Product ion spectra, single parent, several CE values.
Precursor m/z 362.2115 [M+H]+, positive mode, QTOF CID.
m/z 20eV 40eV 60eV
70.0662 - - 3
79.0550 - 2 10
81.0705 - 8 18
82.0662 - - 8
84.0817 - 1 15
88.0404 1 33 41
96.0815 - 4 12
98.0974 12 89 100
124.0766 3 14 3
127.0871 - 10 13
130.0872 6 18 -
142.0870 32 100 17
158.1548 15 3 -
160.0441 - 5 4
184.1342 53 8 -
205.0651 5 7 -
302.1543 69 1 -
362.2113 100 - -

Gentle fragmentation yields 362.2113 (C16H32N3O4S+) as the main ion, while stronger fragmentation makes 98.0974 (C6H12N+) the main ion.
Fragments	302.1543 C13H24N3O3S+; 184.1342 C10H18NO2+; 158.1548 C9H20NO+; 142.0870 C7H12NO2+; 127.0871 C6H11N2O+; 124.0766 C7H10NO+; 98.0974 C6H12N+; 96.0815 C6H10N+
Formula	C16H31N3O4S
Smiles	CCCOC1CCCN(C(=O)NCC2CCN(S(C)(=O)=O)C2)CC1
Name	N-[(1-methanesulfonylpyrrolidin-3-yl)methyl]-4-propoxyazepane-1-carboxamide
